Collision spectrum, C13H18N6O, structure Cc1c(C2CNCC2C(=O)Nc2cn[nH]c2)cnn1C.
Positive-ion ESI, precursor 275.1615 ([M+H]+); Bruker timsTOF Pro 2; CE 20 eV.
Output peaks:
109.0766  32
135.0923  3
138.1032  8
150.1035  29
163.0876  17
180.1138  3
192.1140  100
246.1353  68
257.1511  8
275.1622  90
